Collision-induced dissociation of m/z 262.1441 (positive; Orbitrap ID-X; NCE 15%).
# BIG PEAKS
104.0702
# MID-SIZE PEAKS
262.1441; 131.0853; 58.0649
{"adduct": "[M+H]+", "formula": "C15H19NO3", "fragments": "131.0853 C10H11+, 104.0702 C4H10NO2+, 58.0649 C3H8N+", "smiles": "CCN(CC(=O)O)C(=O)Cc1ccc2c(c1)CCC2"}
